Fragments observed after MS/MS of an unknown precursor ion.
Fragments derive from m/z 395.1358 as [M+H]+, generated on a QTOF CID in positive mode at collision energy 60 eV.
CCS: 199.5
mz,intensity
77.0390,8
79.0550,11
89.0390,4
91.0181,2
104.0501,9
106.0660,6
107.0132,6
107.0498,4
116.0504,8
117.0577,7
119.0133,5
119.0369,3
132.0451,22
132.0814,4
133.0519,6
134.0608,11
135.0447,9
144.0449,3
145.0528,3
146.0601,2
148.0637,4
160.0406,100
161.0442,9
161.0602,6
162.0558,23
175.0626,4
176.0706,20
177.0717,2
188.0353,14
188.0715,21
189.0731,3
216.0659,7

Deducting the [M+H]+ adduct from the precursor gives 395.1358 - 1.0073 = 394.1285 Da.
My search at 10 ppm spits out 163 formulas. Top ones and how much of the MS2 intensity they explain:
C13H18N10O3S +0.3 ppm, 100%
C17H19FN4O6 -0.9 ppm, 100%
C20H18N4O5 +2.0 ppm, 99%
Tied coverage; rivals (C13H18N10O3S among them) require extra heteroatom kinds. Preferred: C20H18N4O5, +2.0 ppm, RDBE 14.
Formulas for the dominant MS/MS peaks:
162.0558 C9H8NO2+, loss of C11H11N3O3
160.0406 C9H6NO2+, loss of C11H13N3O3
134.0608 C8H8NO+, loss of C12H11N3O4
132.0451 C8H6NO+, loss of C12H13N3O4
79.0550 C6H7+, loss of C14H12N4O5
Annotated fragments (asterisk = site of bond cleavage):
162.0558 *C(=O)NC(C(*)=O)c1ccccc1
160.0406 *C(=O)NC(C(*)=O)c1ccccc1
79.0550 *c1ccccc1
The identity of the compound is N(C(=O)c1nnn(-c2ccc3c(c2)OCCO3)c1C)C(C(=O)O)c1ccccc1, formula C20H18N4O5.
